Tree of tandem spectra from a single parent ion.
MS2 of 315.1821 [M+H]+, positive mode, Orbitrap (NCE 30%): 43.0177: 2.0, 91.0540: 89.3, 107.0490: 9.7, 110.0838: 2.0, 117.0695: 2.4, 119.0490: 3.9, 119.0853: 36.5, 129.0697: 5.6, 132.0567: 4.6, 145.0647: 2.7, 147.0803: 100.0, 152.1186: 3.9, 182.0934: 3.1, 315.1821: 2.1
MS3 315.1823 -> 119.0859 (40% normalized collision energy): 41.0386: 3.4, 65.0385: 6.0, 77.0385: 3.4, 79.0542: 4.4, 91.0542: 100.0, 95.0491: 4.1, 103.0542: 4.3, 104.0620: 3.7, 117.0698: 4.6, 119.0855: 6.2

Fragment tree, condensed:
C17H23N4O2+ -(C8H12N4O2)-> C9H11+
FORMULA: C17H22N4O2
SMILES: c1ccc(OC2CC2)c(Cn2cc(CN3CCOCC3)nn2)c1
